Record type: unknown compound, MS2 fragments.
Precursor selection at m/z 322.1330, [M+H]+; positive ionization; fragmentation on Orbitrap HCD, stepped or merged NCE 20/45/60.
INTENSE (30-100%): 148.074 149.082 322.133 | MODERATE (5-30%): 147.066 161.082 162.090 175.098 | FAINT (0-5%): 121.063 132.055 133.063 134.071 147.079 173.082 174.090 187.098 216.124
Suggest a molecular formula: C14H19N5O2S
Top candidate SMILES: Cn1ccc2c(N3CCN(S(=O)(=O)C4CC4)CC3)ncnc21
Identified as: 1-(cyclopropanesulfonyl)-4-{7-methyl-7H-pyrrolo[2,3-d]pyrimidin-4-yl}piperazine
